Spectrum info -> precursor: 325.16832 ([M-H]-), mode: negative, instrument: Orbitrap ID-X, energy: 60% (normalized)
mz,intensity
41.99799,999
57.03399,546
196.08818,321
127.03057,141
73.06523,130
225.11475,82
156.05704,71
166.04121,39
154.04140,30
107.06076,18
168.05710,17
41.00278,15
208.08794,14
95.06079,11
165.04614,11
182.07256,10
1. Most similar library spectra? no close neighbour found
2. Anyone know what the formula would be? C15H23FN4O3
3. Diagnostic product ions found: 41.99799 = cyanate
4. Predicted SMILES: Cc1nc(N(C)CC2CN(C(=O)OC(C)(C)C)C2)[nH]c(=O)c1F
